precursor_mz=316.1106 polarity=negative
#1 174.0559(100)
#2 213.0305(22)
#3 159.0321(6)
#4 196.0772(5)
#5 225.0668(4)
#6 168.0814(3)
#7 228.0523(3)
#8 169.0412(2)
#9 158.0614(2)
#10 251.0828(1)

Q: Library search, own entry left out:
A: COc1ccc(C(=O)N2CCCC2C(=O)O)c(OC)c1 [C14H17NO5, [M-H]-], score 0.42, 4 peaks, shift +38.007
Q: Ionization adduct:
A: [M-H]-
Q: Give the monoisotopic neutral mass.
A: 317.1176
Q: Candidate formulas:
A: C17H20NO3P (-0.6 ppm), C10H24ClN3O4S (+0.9 ppm), C16H16FN3O3 (+1.0 ppm), C11H19F4N3OS (-2.0 ppm), C16H19ClF3N (+6.5 ppm); 50 CHNOPSFCl formulas within 10 ppm
Q: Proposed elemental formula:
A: C16H16FN3O3
Q: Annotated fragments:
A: 225.0668 C13H9N2O2-, 174.0559 C10H8NO2-
Q: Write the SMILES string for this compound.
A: Cn1cc(C(=O)N2CC(F)CC2C(N)=O)c2ccccc2c1=O
Q: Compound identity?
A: (2S,4R)-4-fluoro-1-(2-methyl-1-oxo-1,2-dihydroisoquinoline-4-carbonyl)pyrrolidine-2-carboxamide
Q: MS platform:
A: Bruker timsTOF Pro 2
Q: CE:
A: 40 eV
Q: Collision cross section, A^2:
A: 179.6
